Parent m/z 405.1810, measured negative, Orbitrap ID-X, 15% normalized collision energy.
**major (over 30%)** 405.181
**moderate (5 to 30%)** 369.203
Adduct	[M+Cl]-
Formula	C19H26N6O2
Fragments	369.203 C19H25N6O2-
Groups	amide, lactam, pyrazole
Smiles	Cc1nn(C)c(C)c1CC(=O)NC1CC(=O)N(C2CC2)C1c1ccnn1C
